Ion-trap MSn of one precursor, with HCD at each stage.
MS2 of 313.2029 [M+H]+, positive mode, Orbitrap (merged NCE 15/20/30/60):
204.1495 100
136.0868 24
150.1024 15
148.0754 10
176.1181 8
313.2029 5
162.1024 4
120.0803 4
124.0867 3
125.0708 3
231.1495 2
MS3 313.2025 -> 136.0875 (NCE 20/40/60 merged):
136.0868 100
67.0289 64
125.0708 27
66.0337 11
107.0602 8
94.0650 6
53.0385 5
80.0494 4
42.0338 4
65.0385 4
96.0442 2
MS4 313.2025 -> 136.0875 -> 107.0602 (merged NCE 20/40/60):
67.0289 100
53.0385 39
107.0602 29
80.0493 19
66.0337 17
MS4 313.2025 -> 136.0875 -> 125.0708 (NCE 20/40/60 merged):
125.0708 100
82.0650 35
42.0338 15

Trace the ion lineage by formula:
C18H25N4O+ -(C11H15NO)-> C7H10N3+ -(CH3N)-> C6H7N2+
Give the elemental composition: C18H24N4O
SMILES: Cc1cc(C)nc(N2CCC(COc3ncccc3C)CC2)n1
